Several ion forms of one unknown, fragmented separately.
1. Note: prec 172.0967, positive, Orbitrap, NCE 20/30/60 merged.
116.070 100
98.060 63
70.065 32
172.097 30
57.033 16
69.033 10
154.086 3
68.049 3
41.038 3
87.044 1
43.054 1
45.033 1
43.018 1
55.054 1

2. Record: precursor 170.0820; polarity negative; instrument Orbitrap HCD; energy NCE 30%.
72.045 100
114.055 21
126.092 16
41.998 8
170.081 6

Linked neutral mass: 171.0894 from 172.0967 as [M+H]+, 171.0893 from 170.0820 as [M-H]-
Composition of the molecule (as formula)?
C8H13NO3
Major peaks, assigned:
from the [M+H]+ precursor, 116.070 C5H10NO2+; 98.060 C5H8NO+; 70.065 C4H8N+; 69.033 C4H5O+; 57.033 C3H5O+
What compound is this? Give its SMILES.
CCC(=O)N1CCC(C(=O)O)C1
